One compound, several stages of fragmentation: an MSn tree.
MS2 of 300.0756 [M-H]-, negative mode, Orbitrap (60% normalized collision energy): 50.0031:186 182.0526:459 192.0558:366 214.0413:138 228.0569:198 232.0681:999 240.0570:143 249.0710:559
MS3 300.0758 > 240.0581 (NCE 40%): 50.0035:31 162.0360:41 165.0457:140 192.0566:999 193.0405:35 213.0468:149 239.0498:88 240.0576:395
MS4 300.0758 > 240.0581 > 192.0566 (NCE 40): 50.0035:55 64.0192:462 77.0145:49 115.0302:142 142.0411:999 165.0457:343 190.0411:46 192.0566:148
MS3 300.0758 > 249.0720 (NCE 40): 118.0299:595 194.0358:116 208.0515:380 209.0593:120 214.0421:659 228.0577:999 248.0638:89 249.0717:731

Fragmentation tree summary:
C13H10F4N3O- -(F3H3)-> C13H7FN3O- -(CHFO)-> C12H6N3-
C13H10F4N3O- -(CHF2)-> C12H9F2N3O-
Question: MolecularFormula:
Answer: C13H11F4N3O
Question: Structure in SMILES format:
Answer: Cc1nc(Nc2ccc(OC(F)F)cc2)cc(C(F)F)n1
